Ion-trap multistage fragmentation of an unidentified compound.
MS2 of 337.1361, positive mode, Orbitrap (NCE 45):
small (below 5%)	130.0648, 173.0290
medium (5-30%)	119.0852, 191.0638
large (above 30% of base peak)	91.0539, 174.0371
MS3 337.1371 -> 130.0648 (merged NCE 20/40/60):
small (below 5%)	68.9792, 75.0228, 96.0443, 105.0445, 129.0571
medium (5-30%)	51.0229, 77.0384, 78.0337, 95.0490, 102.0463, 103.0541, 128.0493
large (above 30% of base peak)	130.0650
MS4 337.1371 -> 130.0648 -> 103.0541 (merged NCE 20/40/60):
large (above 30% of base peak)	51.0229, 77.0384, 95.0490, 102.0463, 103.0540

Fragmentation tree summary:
C20H21N2OS+ -(C11H13NOS)-> C9H8N+ -(CHN)-> C8H7+
{"adduct": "[M+H]+", "formula": "C20H20N2OS", "smiles": "C(CC)(C(=O)NCc1cccnc1-c1ccsc1)c1ccccc1"}
